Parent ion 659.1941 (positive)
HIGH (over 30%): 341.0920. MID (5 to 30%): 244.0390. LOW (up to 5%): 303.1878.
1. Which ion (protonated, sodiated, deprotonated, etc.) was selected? [2M+Na]+
2. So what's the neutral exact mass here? 318.1016
3. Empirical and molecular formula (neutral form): C16H15FN2O4
4. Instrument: Bruker timsTOF Pro 2
5. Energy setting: stepped 20/40/60 eV
6. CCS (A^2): 232.1
